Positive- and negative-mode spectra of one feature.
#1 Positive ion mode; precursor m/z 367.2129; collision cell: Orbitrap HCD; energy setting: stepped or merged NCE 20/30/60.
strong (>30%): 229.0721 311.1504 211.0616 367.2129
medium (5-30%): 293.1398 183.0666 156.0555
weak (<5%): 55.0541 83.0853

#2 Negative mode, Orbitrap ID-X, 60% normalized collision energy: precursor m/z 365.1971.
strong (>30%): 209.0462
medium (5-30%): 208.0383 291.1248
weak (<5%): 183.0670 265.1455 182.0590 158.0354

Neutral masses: 366.2056 from 367.2129 as [M+H]+, 366.2044 from 365.1971 as [M-H]-.
Neutral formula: C21H26N4O2. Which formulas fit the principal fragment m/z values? from the [M+H]+ precursor, 311.1504 C17H19N4O2+, 293.1398 C17H17N4O+, 229.0721 C11H9N4O2+, 211.0616 C11H7N4O+, 183.0666 C10H7N4+. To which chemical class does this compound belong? Diazanaphthalenes / Benzodiazines. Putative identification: butan-2-yl 2-amino-1-cyclohexylpyrrolo[3,2-b]quinoxaline-3-carboxylate. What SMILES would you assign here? O(C(=O)c1c(N)n(C2CCCCC2)c2nc3ccccc3nc12)C(C)CC.
